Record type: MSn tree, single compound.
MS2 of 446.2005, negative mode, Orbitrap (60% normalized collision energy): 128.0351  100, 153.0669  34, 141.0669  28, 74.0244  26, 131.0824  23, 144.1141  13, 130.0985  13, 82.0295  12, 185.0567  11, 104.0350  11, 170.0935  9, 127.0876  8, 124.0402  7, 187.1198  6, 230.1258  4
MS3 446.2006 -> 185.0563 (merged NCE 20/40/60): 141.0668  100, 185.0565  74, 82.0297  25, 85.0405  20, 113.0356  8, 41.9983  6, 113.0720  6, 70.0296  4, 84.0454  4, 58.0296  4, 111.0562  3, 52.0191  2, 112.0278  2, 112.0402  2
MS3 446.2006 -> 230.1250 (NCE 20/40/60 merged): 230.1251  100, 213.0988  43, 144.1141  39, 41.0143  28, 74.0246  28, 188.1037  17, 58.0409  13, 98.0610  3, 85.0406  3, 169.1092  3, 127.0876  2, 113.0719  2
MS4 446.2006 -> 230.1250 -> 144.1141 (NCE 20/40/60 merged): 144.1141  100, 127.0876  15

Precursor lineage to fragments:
C16H28N7O8- -(C9H19N5O4)-> C7H9N2O4-
Q: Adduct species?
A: [M-H]-
Q: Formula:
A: C16H29N7O8
Q: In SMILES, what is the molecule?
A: N(CCCC(N)C(=O)NCC(=O)NC(CCC(=O)O)C(=O)NC(CO)C(=O)O)=C(N)N
Q: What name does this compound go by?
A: Arg-gly-glu-ser
